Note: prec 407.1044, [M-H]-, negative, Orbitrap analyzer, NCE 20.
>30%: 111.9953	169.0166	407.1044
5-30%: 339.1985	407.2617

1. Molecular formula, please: C19H22Cl2N4O2
2. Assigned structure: CC(C)CC(CN(C)C(=O)c1ccncc1Cl)NC(=O)c1ccncc1Cl
